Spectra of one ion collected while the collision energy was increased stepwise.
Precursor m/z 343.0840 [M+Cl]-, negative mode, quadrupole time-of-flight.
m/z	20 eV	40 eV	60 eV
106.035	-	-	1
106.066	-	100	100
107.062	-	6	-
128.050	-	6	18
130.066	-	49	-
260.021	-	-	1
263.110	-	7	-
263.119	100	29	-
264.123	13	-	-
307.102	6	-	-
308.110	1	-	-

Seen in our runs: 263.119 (C17H15N2O-) tops the low-energy scan, 106.066 (C7H8N-) tops the high-energy scan.
FRAGMENTS: 263.119 C17H15N2O-; 130.066 C9H8N-; 128.050 C9H6N-; 106.066 C7H8N-
FORMULA: C18H16N2O3
SMILES: O=C(O)Cc1cccc(NC(=O)Cc2c[nH]c3ccccc23)c1
